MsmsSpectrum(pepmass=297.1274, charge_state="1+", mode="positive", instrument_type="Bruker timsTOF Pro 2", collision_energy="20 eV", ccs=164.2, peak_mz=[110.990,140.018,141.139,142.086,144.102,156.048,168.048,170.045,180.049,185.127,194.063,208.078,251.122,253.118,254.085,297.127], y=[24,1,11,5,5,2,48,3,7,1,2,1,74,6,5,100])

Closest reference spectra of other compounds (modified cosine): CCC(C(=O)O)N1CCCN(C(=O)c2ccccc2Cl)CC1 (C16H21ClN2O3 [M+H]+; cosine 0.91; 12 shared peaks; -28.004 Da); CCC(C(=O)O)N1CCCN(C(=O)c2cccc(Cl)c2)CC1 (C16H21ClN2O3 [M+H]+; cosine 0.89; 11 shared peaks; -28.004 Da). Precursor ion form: [M+H]+. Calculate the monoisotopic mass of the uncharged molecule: 296.1195. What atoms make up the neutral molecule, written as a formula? C14H20N2O3S. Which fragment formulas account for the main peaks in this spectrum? 251.122 C13H19N2OS+; 180.049 C9H10NOS+; 168.048 C8H10NOS+; 141.139 C8H17N2+; 110.990 C5H3OS+. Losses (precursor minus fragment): CH2O2 (formic acid (or H2O + CO)) to 251.122. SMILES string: CCC(C(=O)O)N1CCCN(C(=O)c2ccsc2)CC1.
